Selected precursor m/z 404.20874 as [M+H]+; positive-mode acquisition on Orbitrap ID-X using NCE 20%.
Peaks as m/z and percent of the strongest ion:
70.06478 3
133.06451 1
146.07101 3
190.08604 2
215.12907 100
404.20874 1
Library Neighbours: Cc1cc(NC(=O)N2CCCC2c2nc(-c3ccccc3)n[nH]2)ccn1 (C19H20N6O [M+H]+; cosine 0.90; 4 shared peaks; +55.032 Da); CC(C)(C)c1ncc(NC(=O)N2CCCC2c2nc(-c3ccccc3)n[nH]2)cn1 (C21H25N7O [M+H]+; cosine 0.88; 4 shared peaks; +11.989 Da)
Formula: C23H25N5O2
Precursor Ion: C23H26N5O2+
Fragments: 215.12907 C12H15N4+; 146.07101 C8H8N3+; 70.06478 C4H8N+
Groups: amide; benzene ring; pyrrolidine
Smiles: Cc1cc(C)cc(C(=O)NCC(=O)N2CCCC2c2nc(-c3ccccc3)n[nH]2)c1
